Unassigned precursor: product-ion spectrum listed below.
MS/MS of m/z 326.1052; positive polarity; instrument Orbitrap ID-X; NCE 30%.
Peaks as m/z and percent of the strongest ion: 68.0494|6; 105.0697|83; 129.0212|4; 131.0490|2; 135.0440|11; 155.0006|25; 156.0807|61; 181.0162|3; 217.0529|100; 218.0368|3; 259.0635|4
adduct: [M+H]+
precursor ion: C18H17ClN3O+
fragments: 156.0807 C11H10N+; 155.0006 C6H4ClN2O+; 105.0697 C8H9+
formula: C18H16ClN3O
name: EiM08-39230
smiles: O=C(CC(c1ccccc1)n1cccc1)Nc1ccc(Cl)nc1
